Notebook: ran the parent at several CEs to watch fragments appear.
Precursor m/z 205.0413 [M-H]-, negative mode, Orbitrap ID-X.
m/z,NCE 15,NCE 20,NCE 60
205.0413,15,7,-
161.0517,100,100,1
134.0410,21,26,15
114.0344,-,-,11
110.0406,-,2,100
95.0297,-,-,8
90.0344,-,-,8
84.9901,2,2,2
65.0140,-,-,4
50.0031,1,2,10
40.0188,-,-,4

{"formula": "C10H7FN2O2", "name": "1-(4-fluorophenyl)-1H-pyrazole-4-carboxylic acid", "smiles": "O=C(O)c1cnn(-c2ccc(F)cc2)c1"}
